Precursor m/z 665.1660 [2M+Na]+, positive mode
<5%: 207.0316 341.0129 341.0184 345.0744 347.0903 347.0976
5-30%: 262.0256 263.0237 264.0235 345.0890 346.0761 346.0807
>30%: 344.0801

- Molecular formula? C15H16ClN3O3
- Which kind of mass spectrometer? Bruker timsTOF Pro 2
- Collision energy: 40 eV
- Collision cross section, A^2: 238.1
